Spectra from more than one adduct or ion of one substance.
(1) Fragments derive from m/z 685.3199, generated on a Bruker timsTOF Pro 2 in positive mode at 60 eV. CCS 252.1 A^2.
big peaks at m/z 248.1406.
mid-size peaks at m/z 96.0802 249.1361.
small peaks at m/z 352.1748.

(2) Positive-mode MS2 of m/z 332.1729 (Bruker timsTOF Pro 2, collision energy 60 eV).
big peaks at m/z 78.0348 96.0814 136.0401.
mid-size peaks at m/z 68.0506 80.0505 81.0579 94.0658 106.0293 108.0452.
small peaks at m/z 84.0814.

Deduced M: 331.1653 from 685.3199 as [2M+Na]+; 331.1656 from 332.1729 as [M+H]+.
Composition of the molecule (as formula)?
C16H21N5O3
Which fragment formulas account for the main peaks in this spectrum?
from the [2M+Na]+ precursor, 96.0802 C6H10N+
Assigned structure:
COc1ncccc1C(=O)NC1CCCN(Cc2noc(C)n2)C1
